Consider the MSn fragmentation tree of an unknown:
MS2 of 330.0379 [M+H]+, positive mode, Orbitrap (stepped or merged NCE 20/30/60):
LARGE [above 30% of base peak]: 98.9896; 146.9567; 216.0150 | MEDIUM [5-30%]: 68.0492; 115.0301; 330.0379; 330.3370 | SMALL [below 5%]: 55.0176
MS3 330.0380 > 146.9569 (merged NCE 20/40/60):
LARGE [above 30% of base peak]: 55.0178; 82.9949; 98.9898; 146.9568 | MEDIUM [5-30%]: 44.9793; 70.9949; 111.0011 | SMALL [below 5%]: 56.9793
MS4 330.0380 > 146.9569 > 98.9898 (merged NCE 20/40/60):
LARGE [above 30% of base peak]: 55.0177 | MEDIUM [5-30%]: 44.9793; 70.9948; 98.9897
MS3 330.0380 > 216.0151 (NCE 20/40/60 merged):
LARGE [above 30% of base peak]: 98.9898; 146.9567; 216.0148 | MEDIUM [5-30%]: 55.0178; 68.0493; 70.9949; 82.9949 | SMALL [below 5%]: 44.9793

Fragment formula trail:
C12H13FN3O3S2+ -(C8H10FN3O)-> C4H3O2S2+ -(OS)-> C4H3OS+
C12H13FN3O3S2+ -(C4H3FN2O)-> C8H10NO2S2+
Formula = C12H12FN3O3S2
Smiles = O=S(=O)(c1cccs1)N1CCC(Oc2ncc(F)cn2)C1
